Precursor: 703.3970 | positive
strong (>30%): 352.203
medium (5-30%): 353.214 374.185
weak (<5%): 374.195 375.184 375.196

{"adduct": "[2M+H]+", "formula": "C21H25N3O2", "precursor_ion": "C42H51N6O4+", "instrument": "Bruker timsTOF Pro 2", "collision_energy": "20 eV", "ccs": "266.9"}
